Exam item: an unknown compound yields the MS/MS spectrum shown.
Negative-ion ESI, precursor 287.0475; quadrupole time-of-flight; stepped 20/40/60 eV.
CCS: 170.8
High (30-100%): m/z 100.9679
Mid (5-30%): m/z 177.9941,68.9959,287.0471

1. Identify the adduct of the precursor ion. [M-H]-
2. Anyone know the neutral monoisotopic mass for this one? 288.0544
3. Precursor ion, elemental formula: C12H10F3N2OS-
4. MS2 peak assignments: 177.9941 C6H3F3NS-, 100.9679 CF3S-, 68.9959 CF3-
5. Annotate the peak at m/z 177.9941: C6H3F3NS-
6. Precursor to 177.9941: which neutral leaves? C6H7NO
7. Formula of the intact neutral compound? C12H11F3N2OS
8. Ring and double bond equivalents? 7
9. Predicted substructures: amide, thioether, pyridine, trifluoromethyl
10. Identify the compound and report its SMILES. O=C(NC1CC=CC1)c1cccnc1SC(F)(F)F
11. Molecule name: N-(cyclopent-3-en-1-yl)-2-[(trifluoromethyl)sulfanyl]pyridine-3-carboxamide
